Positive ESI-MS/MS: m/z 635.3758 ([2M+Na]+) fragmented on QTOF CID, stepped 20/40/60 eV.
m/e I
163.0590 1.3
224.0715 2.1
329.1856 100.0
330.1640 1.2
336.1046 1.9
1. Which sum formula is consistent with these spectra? C17H26N2O3
2. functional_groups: amide, secondary amine, benzene ring
3. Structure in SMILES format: CC(C)C(NCc1cccc2c1OCCCO2)C(=O)N(C)C
